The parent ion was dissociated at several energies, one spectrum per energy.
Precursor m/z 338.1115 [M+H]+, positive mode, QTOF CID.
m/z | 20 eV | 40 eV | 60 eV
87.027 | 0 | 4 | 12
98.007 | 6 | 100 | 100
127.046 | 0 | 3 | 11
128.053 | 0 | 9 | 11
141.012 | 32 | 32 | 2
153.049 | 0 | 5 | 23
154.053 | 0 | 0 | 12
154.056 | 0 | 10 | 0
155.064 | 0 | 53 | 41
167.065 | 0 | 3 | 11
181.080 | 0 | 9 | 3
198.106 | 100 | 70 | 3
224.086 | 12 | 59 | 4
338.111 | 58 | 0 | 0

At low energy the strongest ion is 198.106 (C9H16N3S+), but at high energy 98.007 (C4H4NS+) outgrows it.
Question: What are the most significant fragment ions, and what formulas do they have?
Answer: 224.086 C10H14N3OS+, 198.106 C9H16N3S+, 167.065 C8H11N2S+, 155.064 C7H11N2S+, 154.056 C7H10N2S+, 153.049 C7H9N2S+, 141.012 C5H5N2OS+, 98.007 C4H4NS+
Question: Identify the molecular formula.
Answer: C14H19N5OS2
Question: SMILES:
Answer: Cc1nc(N2CCN(C(=O)NCc3nccs3)CC2)sc1C
